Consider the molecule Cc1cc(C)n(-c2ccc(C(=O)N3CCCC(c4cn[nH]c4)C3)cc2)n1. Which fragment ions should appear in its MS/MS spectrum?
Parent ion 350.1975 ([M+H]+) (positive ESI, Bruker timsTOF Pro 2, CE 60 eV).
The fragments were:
- dominant [above 30% of base peak]: 103.0550	130.0656	171.0923	172.1000	199.0874
- intermediate [5-30%]: 77.0392	81.0455	127.0548	128.0595	132.0688	144.0812	154.0659	155.0628	156.0689	169.0775	170.0838
